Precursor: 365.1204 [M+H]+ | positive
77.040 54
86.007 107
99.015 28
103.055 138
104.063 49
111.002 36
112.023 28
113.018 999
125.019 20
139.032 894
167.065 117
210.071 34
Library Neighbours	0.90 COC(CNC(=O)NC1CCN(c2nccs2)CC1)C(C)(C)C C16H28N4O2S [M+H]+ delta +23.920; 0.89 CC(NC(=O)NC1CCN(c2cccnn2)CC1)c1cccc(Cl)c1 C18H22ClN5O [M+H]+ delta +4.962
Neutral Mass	364.1125
Candidate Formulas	C17H21ClN4OS (+1.8 ppm), C13H26ClFO6S (+2.4 ppm), C12H21N4O7P (-4.6 ppm), C15H20F3N2O3P (-8.9 ppm); 121 CHNOPSFCl formulas within 10 ppm
Formula	C17H21ClN4OS
Fragments	139.032 C6H7N2S+, 103.055 C8H7+, 86.007 C3H4NS+
Diagnostic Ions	77.040 = phenyl
Rdbe	9
Groups	urea, benzene ring, piperidine, thiazole, aryl chloride
Smiles	c1(Cl)ccc(CNC(=O)NC2CCN(c3nccs3)CC2)cc1C
Instrument	Bruker timsTOF Pro 2
Collision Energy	60 eV
Ccs	180.0
